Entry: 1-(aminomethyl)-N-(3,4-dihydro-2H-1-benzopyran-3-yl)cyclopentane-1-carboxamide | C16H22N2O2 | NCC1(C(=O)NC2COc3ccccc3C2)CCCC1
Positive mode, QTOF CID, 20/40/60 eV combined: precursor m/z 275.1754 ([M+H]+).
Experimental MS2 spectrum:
MAJOR:
105.0699, 133.0651, 150.0917, 275.1757
MODERATE:
69.0695, 77.0382, 79.0538, 81.0695, 97.0648, 98.0965, 103.0541, 258.1493
CCS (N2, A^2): 166.3
